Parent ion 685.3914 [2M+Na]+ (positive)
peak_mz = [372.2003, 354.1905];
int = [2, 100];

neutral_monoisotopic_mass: 331.2008. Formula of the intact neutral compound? C17H25N5O2. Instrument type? Bruker timsTOF Pro 2. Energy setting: 40 eV. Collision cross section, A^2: 263.6.
